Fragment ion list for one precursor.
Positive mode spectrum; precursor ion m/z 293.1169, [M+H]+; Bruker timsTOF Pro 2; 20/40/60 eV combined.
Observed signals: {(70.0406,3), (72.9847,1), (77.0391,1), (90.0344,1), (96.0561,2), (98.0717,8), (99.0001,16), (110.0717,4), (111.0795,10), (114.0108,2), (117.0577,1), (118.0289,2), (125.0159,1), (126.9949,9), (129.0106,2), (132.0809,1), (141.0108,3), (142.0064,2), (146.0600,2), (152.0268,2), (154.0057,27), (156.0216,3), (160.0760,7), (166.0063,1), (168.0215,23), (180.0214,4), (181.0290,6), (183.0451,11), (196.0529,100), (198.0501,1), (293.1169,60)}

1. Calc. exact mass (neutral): 292.1091
2. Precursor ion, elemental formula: C14H18ClN4O+
3. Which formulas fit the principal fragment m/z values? 196.0529 C10H11ClNO+; 168.0215 C8H7ClNO+; 154.0057 C7H5ClNO+; 126.9949 C6H4ClO+; 99.0001 C5H4Cl+
4. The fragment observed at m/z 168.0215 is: C8H7ClNO+
5. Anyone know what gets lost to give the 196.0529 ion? C4H7N3
6. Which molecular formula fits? C14H17ClN4O
7. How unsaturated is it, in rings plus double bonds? 8
8. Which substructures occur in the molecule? aniline nitrogen; benzene ring; aryl chloride
9. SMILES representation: CCn1nncc1CN1CC(C)Oc2c(Cl)cccc21
